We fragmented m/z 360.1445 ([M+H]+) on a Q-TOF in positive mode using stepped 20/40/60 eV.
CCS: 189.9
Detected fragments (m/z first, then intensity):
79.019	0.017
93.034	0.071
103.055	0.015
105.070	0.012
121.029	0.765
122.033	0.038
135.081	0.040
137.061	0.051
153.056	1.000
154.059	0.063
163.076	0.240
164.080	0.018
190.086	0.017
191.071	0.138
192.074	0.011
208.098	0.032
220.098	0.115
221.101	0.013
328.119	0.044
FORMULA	C19H21NO6
SMILES	COC(=O)c1cc(CNC(=O)C2COc3cc(OC)ccc3C2)oc1C
NAME	methyl 5-{[(7-methoxy-3,4-dihydro-2H-1-benzopyran-3-yl)formamido]methyl}-2-methylfuran-3-carboxylate
